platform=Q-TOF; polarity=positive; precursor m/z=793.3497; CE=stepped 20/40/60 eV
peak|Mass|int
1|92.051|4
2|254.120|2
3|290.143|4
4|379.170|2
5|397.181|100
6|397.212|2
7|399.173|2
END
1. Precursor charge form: [2M+H]+
2. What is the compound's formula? C19H28N2O5S
3. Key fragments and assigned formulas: 92.051 C6H6N+
4. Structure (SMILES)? CC(C)(O)C(O)C(=O)N1CCOC2(CCS(=O)(=Nc3ccccc3)CC2)C1
5. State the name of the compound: 4-(2,3-dihydroxy-3-methylbutanoyl)-9-(phenylimino)-1-oxa-9lambda6-thia-4-azaspiro[5.5]undecan-9-one
